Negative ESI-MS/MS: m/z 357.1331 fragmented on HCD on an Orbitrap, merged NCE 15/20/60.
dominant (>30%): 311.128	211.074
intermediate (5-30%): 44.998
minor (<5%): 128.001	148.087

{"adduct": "[M+HCOO]-", "neutral_mass": "312.1353", "fragments": "311.128 C14H20ClN4O2-, 44.998 CHO2-", "formula": "C14H21ClN4O2", "groups": "carbamate, piperidine, pyrimidine, aryl chloride", "smiles": "CC(C)(C)OC(=O)N1CCC(Nc2cc(Cl)ncn2)CC1"}
